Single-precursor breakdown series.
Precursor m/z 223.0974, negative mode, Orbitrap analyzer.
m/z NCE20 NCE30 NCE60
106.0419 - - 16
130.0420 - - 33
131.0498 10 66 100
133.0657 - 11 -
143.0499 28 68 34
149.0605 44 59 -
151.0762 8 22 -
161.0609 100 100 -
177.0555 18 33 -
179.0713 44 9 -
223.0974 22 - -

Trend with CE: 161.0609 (C10H9O2-) dominant early, 131.0498 (C9H7O-) dominant late.
- Fragmented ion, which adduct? [M-H]-
- Which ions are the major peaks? 179.0713 C10H11O3-, 177.0555 C10H9O3-, 161.0609 C10H9O2-, 151.0762 C9H11O2-, 149.0605 C9H9O2-, 143.0499 C10H7O-, 133.0657 C9H9O-, 131.0498 C9H7O-
- Chemical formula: C12H16O4
- Name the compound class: Phenylpropanoids and polyketides > Cinnamyl alcohols
- To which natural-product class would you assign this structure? Polyketides > Aromatic polyketides > Simple aromatic polyketides
- Identify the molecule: Sordariol
- Can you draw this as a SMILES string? CC(O)C(O)C=Cc1cccc(O)c1CO
- Literature-reported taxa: Sordaria macrospora
